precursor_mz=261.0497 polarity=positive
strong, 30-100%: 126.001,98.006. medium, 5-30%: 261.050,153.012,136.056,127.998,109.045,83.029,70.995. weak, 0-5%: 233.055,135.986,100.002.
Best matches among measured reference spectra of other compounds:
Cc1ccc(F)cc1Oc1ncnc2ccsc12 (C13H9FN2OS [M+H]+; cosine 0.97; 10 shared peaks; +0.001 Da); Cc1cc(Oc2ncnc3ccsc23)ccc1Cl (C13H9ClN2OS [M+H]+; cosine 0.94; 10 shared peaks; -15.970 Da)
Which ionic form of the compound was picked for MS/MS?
[M+H]+
What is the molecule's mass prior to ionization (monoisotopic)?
260.0420
Formula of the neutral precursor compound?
C13H9FN2OS
Notes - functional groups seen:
benzene ring; thiophene; pyrimidine; aryl fluoride
Identity:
4-(4-fluoro-3-methylphenoxy)thieno[3,2-d]pyrimidine
Report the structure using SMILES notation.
Cc1cc(Oc2ncnc3ccsc23)ccc1F
MS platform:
Bruker timsTOF Pro 2
Energy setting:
40 eV
CCS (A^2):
157.4
